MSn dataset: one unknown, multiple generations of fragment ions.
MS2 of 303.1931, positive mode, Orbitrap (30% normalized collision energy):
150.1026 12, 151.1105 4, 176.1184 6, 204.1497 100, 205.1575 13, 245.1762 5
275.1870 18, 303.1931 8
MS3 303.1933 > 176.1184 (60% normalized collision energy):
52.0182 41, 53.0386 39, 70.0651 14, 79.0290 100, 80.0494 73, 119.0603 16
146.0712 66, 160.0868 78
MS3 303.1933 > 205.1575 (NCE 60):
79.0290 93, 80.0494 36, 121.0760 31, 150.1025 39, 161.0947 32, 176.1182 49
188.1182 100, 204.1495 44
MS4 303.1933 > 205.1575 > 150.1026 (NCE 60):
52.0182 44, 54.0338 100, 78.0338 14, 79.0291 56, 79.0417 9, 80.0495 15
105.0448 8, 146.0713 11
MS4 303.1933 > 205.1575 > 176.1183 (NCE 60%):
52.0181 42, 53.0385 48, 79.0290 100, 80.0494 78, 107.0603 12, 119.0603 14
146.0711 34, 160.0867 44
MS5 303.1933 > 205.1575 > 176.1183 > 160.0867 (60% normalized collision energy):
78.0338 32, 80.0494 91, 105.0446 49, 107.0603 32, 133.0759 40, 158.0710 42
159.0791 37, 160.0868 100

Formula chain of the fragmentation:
C15H23N6O+ -(C5H9N3O)-> C10H14N3+
C15H23N6O+ -(C3H4N3O)-> C12H19N3+ -(C4H7)-> C8H12N3+
C15H23N6O+ -(C3H4N3O)-> C12H19N3+ -(C2H5)-> C10H14N3+ -(CH4)-> C9H10N3+
Ion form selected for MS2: [M+H]+. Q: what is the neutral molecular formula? C15H22N6O. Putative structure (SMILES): C(O)c1cn(C2CCCN(c3ccnc(C(C)C)n3)C2)nn1. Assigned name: (1-{1-[2-(propan-2-yl)pyrimidin-4-yl]piperidin-3-yl}-1H-1,2,3-triazol-4-yl)methanol.
